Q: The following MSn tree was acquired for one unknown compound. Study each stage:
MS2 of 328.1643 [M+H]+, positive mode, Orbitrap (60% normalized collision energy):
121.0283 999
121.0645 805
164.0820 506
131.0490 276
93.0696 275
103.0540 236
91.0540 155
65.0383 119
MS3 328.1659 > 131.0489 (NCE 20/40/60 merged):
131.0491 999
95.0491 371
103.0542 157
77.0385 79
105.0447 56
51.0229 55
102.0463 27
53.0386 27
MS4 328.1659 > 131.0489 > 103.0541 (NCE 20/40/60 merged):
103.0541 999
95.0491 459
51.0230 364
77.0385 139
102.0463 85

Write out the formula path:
C18H22N3O3+ -(C9H15N3O2)-> C9H7O+ -(CO)-> C8H7+
1. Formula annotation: C18H21N3O3
2. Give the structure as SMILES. CCOc1ccccc1C(=O)N1CCN(C)c2nc(OC)ccc21
